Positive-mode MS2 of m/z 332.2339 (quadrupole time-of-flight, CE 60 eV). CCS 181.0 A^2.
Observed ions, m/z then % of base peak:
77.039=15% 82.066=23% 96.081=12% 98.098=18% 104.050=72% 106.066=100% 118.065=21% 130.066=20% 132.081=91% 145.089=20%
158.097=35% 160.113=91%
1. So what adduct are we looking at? [M+H]+
2. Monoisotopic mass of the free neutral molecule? 331.2260
3. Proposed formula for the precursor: C19H30N3O2+
4. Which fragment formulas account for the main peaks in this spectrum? 160.113 C11H14N+, 158.097 C11H12N+, 132.081 C9H10N+, 106.066 C7H8N+, 104.050 C7H6N+
5. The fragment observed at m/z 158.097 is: C11H12N+
6. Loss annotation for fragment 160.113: C8H16N2O2
7. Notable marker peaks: 77.039 = phenyl
8. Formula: C19H29N3O2
9. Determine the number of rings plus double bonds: 7
10. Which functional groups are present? methoxy, aniline nitrogen, urea, benzene ring, piperidine
11. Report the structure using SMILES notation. COC1CN(C(=O)NC2CCN(c3ccccc3)CC2)CCC1C
